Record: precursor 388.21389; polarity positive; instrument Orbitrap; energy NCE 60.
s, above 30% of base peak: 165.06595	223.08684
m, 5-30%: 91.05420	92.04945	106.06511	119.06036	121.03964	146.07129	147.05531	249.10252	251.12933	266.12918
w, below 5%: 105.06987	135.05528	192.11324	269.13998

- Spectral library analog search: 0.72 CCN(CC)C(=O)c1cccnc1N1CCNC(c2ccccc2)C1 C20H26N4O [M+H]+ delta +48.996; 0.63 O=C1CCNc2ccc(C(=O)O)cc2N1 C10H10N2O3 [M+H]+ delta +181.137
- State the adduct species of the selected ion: [M+H]+
- Formula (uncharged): C23H25N5O
- Annotated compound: 2-(3-PHENYLPIPERAZIN-1-YL)-N-[2-(PYRIDIN-3-YL)ETHYL]PYRIDINE-3-CARBOXAMIDE
- Report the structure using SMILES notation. O=C(NCCc1cccnc1)c1cccnc1N1CCNC(c2ccccc2)C1
